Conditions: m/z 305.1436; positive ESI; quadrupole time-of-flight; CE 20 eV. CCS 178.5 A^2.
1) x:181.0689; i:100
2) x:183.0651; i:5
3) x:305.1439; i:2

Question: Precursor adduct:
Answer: [M+H]+
Question: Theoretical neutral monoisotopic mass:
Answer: 304.1358
Question: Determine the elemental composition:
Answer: C15H20N4OS
Question: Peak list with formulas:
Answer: 181.0689 C10H13OS+
Question: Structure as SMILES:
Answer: CCCc1sc(C(=O)N2CC(n3cncn3)C2)cc1CC
